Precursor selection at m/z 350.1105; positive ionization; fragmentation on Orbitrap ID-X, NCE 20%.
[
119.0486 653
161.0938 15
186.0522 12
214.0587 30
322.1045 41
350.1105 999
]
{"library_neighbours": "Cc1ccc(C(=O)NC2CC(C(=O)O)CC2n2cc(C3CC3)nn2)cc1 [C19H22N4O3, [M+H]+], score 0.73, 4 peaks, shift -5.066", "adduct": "[M+H]+", "formula": "C17H14F3N3O2", "fragments": "214.0587 C9H7F3N3+, 119.0486 C8H7O+", "groups": "amide, alcohol, benzene ring, pyridine, trifluoromethyl", "smiles": "Cc1cccc(C(=O)N2N=C(c3ccncc3)CC2(O)C(F)(F)F)c1"}
